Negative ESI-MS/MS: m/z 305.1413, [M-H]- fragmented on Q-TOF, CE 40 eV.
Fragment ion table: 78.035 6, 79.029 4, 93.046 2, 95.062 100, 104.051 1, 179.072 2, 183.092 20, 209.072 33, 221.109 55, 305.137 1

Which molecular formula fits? C18H18N4O. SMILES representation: Cc1[nH]nc(C(=O)Nc2ccc(Cc3ccncc3)cc2)c1C. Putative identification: 4,5-dimethyl-N-{4-[(pyridin-4-yl)methyl]phenyl}-1H-pyrazole-3-carboxamide.
